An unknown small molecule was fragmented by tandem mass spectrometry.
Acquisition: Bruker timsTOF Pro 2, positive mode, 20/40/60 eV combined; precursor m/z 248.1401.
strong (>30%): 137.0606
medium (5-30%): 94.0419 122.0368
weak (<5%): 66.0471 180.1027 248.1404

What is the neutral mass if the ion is [M+H]+? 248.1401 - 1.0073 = 247.1328 Da.
Mass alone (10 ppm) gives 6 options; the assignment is C13H17N3O2, error +3.0 ppm, RDBE 7.
Fragment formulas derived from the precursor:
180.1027 C10H14NO2+, loss of C3H4N2
137.0606 C8H9O2+, loss of C5H9N3
The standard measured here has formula C13H17N3O2 and structure Oc1cc(CNCCn2ccnc2)ccc1OC.
